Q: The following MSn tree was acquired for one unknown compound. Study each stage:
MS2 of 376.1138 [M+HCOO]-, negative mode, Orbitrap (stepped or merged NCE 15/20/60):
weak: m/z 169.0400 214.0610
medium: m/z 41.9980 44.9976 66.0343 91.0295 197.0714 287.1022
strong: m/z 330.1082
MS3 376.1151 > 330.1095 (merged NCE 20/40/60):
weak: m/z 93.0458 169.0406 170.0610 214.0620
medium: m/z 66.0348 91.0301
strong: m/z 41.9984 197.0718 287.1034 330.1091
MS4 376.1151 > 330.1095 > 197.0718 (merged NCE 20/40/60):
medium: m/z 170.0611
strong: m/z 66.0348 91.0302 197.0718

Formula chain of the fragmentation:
C17H18N3O7- -(CH2O2)-> C16H16N3O5-
Q: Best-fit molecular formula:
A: C16H17N3O5
Q: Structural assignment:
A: O=C(Nc1ccn(C2CC(O)C(CO)O2)c(=O)n1)c1ccccc1
Q: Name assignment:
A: N4-Benzoyl-2'-deoxycytidine
